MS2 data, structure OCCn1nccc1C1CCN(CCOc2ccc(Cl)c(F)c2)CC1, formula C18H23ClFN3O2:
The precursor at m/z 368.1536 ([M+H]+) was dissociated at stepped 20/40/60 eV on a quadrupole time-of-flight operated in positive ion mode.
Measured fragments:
small peaks [below 5%]: m/z 256.0905, 109.0771, 152.1188, 111.1048, 96.0815, 165.1028
mid-size peaks [5-30%]: m/z 139.0872, 121.0766, 222.1609, 95.0611
big peaks [above 30% of base peak]: m/z 368.1545
CCS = 193.3
